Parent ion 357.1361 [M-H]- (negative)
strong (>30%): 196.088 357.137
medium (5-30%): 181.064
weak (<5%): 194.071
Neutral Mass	358.1430
Formula	C21H18N4O2
Rdbe	15
Smiles	c1(C(=O)Nc2cccc(-c3nccn3C)c2)cc(-c2ccc(C)cc2)no1
Instrument	Bruker timsTOF Pro 2
Collision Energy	20/40/60 eV combined
Ccs	198.6
